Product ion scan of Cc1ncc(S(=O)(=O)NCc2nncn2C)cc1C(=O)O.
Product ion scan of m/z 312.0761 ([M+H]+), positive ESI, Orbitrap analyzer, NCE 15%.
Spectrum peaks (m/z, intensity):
strong (>30%): 294.066 [C11H12N5O3S+] 312.076 [C11H14N5O4S+]
medium (5-30%): 84.055 [C3H6N3+] 229.028 [C8H9N2O4S+]
weak (<5%): 96.055 [C4H6N3+] 185.038 [C7H9N2O2S+]
